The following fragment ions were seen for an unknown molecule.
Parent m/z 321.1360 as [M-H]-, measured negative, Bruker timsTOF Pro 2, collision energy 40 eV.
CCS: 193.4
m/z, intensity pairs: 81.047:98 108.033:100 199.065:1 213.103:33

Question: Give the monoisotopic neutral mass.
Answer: 322.1430
Question: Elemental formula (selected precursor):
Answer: C18H17N4O2-
Question: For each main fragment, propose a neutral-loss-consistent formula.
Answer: 213.103 C13H13N2O-, 108.033 C5H4N2O-, 81.047 C4H5N2-
Question: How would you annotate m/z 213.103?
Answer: C13H13N2O-
Question: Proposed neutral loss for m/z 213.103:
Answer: C5H4N2O
Question: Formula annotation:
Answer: C18H18N4O2
Question: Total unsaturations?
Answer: 12
Question: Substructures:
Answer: amide, benzene ring, pyridine, pyrazole
Question: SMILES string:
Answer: Cc1ccc(Oc2ccc(NC(=O)c3cn[nH]c3C)cn2)cc1C
